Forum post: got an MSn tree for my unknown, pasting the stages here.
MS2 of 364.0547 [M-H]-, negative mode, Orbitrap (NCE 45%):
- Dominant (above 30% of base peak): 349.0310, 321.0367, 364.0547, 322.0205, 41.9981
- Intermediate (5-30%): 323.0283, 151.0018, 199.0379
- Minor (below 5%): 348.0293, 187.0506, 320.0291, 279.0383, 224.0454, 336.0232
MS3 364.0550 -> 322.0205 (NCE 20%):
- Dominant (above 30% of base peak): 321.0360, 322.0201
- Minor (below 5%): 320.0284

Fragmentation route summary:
C19H11FN3O2S- -(C2H4N)-> C17H7FN2O2S-
- What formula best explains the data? C19H12FN3O2S
- Structure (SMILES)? CC1=NN=C(c2cc3c(F)cccc3s2)c2cc3oc(=O)[nH]c3cc2C1
- Substance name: Afizagabar
